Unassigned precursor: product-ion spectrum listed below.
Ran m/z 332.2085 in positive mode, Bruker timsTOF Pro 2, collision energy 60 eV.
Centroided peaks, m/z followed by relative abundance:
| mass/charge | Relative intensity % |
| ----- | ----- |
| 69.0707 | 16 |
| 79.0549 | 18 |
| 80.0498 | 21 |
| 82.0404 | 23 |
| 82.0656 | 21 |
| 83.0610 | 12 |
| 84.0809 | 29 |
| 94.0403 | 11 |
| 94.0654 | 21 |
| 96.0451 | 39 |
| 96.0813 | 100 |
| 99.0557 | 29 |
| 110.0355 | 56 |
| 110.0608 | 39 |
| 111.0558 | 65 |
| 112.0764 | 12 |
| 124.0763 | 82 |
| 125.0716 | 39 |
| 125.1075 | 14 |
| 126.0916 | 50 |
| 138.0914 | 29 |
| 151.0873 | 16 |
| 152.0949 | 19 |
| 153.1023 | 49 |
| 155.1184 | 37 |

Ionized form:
[M+H]+
Formula:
C17H25N5O2
What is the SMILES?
CC(C1CC1)n1cc(NC(=O)N2CCCC3C(=O)N(C)CC32)cn1
